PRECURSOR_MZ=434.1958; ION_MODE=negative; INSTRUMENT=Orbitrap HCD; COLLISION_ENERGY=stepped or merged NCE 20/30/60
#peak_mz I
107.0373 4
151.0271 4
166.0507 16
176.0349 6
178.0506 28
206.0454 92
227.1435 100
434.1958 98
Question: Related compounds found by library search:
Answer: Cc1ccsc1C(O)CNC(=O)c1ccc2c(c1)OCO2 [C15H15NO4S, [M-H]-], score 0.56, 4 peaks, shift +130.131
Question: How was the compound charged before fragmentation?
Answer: [M-H]-
Question: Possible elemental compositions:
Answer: C16H35FNO9P (-0.6 ppm), C17H35ClFNO8 (-1.0 ppm), C17H36F2NO5PS (+2.5 ppm), C26H29NO5 (-3.4 ppm); 63 CHNOPSFCl formulas within 5 ppm
Question: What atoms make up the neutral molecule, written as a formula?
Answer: C26H29NO5
Question: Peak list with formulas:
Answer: 227.1435 C16H19O-; 206.0454 C10H8NO4-; 178.0506 C9H8NO3-; 176.0349 C9H6NO3-; 166.0507 C8H8NO3-; 151.0271 C7H5NO3-; 107.0373 C6H5NO-
Question: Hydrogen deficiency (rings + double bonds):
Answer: 13
Question: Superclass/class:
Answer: Benzene and substituted derivatives / Benzoic acids and derivatives
Question: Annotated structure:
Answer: COC(=O)c1ccc(O)c(NC(=O)COc2ccc(C34CC5CC(CC(C5)C3)C4)cc2)c1
